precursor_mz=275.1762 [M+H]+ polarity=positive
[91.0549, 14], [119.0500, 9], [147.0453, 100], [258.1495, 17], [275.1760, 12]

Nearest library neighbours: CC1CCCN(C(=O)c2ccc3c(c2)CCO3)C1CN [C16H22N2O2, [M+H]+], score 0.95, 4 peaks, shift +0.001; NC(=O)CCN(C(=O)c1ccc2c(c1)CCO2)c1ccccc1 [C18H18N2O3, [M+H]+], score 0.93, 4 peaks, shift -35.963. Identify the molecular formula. C16H22N2O2. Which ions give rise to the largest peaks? 258.1495 C16H20NO2+; 147.0453 C9H7O2+; 91.0549 C7H7+. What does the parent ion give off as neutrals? H3N (ammonia) to 258.1495. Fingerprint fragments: 91.0549 = benzyl/tropylium. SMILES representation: CC(N)C1CCCN(C(=O)c2ccc3c(c2)CCO3)C1. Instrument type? Bruker timsTOF Pro 2. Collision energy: 20/40/60 eV combined. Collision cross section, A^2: 167.1.
